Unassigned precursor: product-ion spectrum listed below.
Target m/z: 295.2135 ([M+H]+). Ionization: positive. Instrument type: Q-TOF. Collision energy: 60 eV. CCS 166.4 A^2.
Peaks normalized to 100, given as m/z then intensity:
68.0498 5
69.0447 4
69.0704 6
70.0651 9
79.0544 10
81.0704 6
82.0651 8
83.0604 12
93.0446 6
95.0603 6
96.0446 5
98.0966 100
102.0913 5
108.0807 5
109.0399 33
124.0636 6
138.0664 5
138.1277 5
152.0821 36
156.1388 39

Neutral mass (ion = [M+H]+): 295.2135 - 1.0073 = 294.2062 Da.
A 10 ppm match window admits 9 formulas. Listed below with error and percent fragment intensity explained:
C12H27FN4O3 -1.7 ppm, 51%
C15H26N4O2 +2.2 ppm, 100%
C10H27ClN8 +5.1 ppm, 63%
C8H23FN10O +7.4 ppm, 52%
The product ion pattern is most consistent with C15H26N4O2 (mass error +2.2 ppm, RDBE 5).
Consistent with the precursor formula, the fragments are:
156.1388 C9H18NO+, loss of C6H9N3O
152.0821 C7H10N3O+, loss of C8H17NO
109.0399 C5H5N2O+, loss of C10H22N2O
98.0966 C6H12N+, loss of C9H15N3O2
83.0604 C4H7N2+, loss of C11H20N2O2
Thus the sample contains 1-(4-{[(4-methoxypyrimidin-2-yl)(methyl)amino]methyl}piperidin-1-yl)propan-2-ol (C15H26N4O2), drawn as COc1ccnc(N(C)CC2CCN(CC(C)O)CC2)n1.
